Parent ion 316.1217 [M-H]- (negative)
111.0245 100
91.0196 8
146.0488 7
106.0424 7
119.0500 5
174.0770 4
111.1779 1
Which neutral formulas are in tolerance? C15H16FN5O2 (+0.5 ppm), C12H17F2N5O3 (-3.1 ppm), C9H18F3N5O4 (-6.7 ppm), C8H21F2N7S2 (+6.9 ppm); 39 CHNOPSFCl formulas within 10 ppm
Molecular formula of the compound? C15H16FN5O2
functional_groups: alcohol, benzene ring, pyrimidine, aryl fluoride
Putative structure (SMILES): Cc1cc(NCC(O)COc2cccc(F)c2)n2ncnc2n1
What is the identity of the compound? 1-(3-fluorophenoxy)-3-({5-methyl-[1,2,4]triazolo[1,5-a]pyrimidin-7-yl}amino)propan-2-ol
Which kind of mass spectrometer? Bruker timsTOF Pro 2
Which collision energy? 60 eV
Collision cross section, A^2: 182.5
